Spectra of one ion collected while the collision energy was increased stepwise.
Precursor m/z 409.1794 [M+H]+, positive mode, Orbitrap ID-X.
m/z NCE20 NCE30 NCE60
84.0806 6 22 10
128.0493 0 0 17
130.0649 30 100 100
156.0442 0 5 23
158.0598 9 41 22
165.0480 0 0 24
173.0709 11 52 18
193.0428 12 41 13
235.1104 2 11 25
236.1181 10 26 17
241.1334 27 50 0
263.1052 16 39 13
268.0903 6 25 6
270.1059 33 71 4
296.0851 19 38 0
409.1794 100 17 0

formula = C21H24N6OS
smiles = C1CCCC1NC(=O)c1nnn(-c2ccccc2)c1CSc1nc(C)cc(C)n1
